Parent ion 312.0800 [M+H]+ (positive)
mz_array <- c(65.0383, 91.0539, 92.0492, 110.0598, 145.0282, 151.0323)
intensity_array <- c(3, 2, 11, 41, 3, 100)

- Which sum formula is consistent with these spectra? C16H13N3O2S
- Parent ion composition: C16H14N3O2S+
- Structure, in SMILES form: Cc1cccc(NC(=S)NC(=O)c2cc3ccccc3o2)n1
- Instrument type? Orbitrap ID-X
- CE: 60% (normalized)
